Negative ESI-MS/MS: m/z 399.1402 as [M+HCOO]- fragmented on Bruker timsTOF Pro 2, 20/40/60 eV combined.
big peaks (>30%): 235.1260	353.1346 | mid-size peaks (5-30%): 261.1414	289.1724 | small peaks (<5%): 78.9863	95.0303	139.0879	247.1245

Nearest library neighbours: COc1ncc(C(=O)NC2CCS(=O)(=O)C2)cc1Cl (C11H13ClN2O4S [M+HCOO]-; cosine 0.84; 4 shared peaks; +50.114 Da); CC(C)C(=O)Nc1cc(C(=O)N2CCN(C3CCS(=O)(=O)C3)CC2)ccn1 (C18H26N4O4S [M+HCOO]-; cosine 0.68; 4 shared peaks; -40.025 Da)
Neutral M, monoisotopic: 354.1413
What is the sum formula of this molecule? C17H23FN2O3S
What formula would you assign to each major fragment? 353.1346 C17H22FN2O3S-, 261.1414 C15H18FN2O-, 235.1260 C13H16FN2O-
What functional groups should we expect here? amide; sulfone; tertiary amine; benzene ring; aryl fluoride
Canonical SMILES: O=C(CN1CCS(=O)(=O)CC1)NC1(c2ccc(F)cc2)CCCC1
